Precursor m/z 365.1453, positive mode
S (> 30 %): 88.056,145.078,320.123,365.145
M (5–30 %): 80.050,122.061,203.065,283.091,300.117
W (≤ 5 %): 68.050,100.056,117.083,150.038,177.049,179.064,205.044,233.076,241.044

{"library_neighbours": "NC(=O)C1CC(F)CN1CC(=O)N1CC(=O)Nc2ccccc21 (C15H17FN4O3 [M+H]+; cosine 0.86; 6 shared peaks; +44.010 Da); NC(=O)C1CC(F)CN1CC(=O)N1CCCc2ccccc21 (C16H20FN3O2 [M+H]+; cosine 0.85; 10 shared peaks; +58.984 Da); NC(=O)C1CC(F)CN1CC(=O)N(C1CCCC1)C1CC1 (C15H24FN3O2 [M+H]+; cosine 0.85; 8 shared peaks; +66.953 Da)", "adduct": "[M+H]+", "formula": "C17H21FN4O2S", "precursor_ion": "C17H22FN4O2S+", "fragments": "320.123 C16H19FN3OS+; 145.078 C6H10FN2O+; 122.061 C7H8NO+; 117.083 C5H10FN2+; 88.056 C4H7FN+", "groups": "amide, tertiary amine, nitrile, pyrrolidine, thiophene", "smiles": "C(N)(=O)C1CC(F)CN1CCC(=O)Nc1sc2c(c1C#N)CCCC2", "instrument": "Bruker timsTOF Pro 2", "collision_energy": "stepped 20/40/60 eV", "ccs": "184.2"}
